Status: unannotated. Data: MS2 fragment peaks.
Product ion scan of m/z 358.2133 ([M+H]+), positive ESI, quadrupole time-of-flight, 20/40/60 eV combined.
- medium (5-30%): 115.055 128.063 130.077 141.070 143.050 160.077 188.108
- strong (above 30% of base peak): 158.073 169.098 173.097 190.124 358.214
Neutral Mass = 357.2052
Precursor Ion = C20H28N3O3+
Fragments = 190.124 C12H16NO+; 173.097 C12H13O+; 169.098 C8H13N2O2+; 158.073 C9H8N3+; 115.055 C9H7+
Formula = C20H27N3O3
Rdbe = 9
Groups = lactam, methoxy, urea, benzene ring
Smiles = COc1ccc2c(c1)C1(CC1)CN(C(=O)NCC1CCN(C)C(=O)C1)C2
